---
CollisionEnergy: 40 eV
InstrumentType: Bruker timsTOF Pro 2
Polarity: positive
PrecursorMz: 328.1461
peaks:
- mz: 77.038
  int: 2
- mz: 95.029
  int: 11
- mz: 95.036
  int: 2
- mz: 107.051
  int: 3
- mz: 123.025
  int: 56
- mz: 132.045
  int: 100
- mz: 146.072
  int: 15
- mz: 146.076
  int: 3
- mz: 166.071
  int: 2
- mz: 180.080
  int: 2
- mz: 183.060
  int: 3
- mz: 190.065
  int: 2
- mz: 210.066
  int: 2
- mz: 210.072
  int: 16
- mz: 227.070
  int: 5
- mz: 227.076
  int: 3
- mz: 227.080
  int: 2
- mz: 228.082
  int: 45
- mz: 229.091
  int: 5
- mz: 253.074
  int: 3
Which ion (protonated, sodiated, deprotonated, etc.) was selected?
[M+H]+
Annotate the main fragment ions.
228.082 C14H11FNO+; 132.045 C8H6NO+; 123.025 C7H4FO+; 95.029 C6H4F+
Proposed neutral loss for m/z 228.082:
C4H8N2O
Provide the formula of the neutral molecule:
C18H18FN3O2
Predicted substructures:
amide, urea, benzene ring, aryl fluoride
Resolved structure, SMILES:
c1cc(CNC(=O)NC2CC2)cc(NC(=O)c2cccc(F)c2)c1
